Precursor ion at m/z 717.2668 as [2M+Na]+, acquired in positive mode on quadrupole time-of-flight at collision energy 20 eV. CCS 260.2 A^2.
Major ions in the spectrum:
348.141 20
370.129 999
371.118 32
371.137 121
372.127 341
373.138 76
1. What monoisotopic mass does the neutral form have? 347.1401
2. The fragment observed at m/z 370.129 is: C18H22ClN3NaO2+
3. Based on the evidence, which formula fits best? C18H22ClN3O2
4. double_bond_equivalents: 9
5. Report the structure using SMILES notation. n1oc(C)c(NC(=O)N2CCCCCC2c2ccc(Cl)cc2)c1C
